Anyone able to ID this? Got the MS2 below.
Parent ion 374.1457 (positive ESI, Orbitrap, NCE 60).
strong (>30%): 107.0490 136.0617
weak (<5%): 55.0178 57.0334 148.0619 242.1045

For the [M+H]+ case the neutral comes to 374.1457 - 1.0073 = 373.1384 Da.
42 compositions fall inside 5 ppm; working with C17H19N5O5 (-0.5 ppm; RDBE 11).
Explaining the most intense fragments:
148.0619 C6H6N5+, loss of C11H14O5
136.0617 C5H6N5+, loss of C12H14O5; protonated adenine
107.0490 C7H7O+, loss of C10H13N5O4; hydroxybenzyl
Cleaved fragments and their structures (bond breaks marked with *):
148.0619 *CNc1ncnc2c1ncn2*
136.0617 *Nc1ncnc2c1ncn2*
107.0490 *Cc1ccc(O)cc1
Which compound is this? N6-(4-Hydroxybenzyl)-adenosine, C17H19N5O5, SMILES OCC1OC(n2cnc3c(NCc4ccc(O)cc4)ncnc32)C(O)C1O.
What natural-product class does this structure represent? Carbohydrates; Nucleosides; Purine nucleos(t)ides
